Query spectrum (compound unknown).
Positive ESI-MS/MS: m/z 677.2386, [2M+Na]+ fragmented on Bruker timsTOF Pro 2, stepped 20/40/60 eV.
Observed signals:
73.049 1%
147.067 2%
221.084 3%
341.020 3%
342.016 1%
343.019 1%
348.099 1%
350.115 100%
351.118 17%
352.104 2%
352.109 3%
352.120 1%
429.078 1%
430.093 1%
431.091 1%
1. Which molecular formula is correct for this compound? C14H21N3O4S
2. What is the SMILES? CCC1C(=O)NCCN1S(=O)(=O)N1CCCC1c1ccco1
